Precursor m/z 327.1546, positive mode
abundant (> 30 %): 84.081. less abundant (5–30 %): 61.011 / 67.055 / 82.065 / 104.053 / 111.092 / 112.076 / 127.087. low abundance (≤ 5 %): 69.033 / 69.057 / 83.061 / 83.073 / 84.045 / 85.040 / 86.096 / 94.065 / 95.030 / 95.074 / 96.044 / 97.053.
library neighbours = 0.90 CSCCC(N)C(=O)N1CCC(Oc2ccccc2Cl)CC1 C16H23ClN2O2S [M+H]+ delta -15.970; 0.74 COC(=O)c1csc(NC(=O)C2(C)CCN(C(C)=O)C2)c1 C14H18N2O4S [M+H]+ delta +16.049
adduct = [M+H]+
formula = C16H23FN2O2S
precursor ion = C16H24FN2O2S+
groups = amide, primary amine, thioether, benzene ring, piperidine, aryl fluoride
smiles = c1cc(F)ccc1OC1CCN(C(=O)C(N)CCSC)CC1
name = 2-amino-1-[4-(4-fluorophenoxy)piperidin-1-yl]-4-(methylsulfanyl)butan-1-one
instrument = Bruker timsTOF Pro 2
collision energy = 60 eV
ccs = 184.7
